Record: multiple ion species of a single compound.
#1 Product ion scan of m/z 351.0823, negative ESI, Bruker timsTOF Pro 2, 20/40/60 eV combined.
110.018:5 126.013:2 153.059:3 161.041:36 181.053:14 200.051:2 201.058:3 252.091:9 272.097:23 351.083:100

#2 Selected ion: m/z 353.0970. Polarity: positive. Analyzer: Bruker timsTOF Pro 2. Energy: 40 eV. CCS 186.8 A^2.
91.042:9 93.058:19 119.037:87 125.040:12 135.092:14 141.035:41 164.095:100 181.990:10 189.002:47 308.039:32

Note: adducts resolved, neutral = 352.0896 from 351.0823 as [M-H]-, 352.0897 from 353.0970 as [M+H]+.
formula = C16H17FN2O4S
fragments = from the [M-H]- precursor, 110.018 C6H3FO-
smiles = CCNC(=O)c1ccc(NS(=O)(=O)c2ccc(OC)cc2F)cc1
